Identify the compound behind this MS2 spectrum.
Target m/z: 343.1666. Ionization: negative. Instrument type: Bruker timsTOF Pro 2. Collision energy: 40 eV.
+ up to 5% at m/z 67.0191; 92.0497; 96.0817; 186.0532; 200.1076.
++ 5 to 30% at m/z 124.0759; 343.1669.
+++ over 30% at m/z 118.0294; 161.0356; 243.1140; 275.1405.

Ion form [M-H]-; neutral M computed as 343.1666 + 1.0073 = 344.1739.
We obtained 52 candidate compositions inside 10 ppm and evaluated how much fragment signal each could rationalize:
C19H24N2O4 +0.8 ppm, 97%
C12H24N8O2S -1.2 ppm, 100%
C13H25N6O3P +3.8 ppm, 100%
C12H21FN8O3 +5.3 ppm, 100%
C10H23F3N8S +5.9 ppm, 99%
Coverage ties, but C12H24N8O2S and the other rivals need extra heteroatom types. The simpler C19H24N2O4 is right (+0.8 ppm; RDBE 9).
Reading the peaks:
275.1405 C15H19N2O3-, loss of C4H4O
243.1140 C14H15N2O2-, loss of C5H8O2
161.0356 C8H5N2O2-, loss of C11H18O2
124.0759 C7H10NO-, loss of C12H13NO3
118.0294 C7H4NO-, loss of C12H19NO3
96.0817 C6H10N-, loss of C13H13NO4
92.0497 C6H6N-, loss of C13H17NO4
67.0191 C4H3O-, loss of C15H20N2O3
Likely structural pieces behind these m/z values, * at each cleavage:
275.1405 *C(=O)Nc1cccc(C(=O)NCC(CC)(CC)OC)c1
243.1140 *C(=O)Nc1cccc(C(=O)NCC(*)(CC)CC)c1
161.0356 *NC(=O)c1cccc(NC(*)=O)c1
124.0759 *C(=O)NCC(*)(CC)CC
Note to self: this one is CCC(CC)(CNC(=O)c1cccc(NC(=O)c2ccco2)c1)OC, C19H24N2O4.
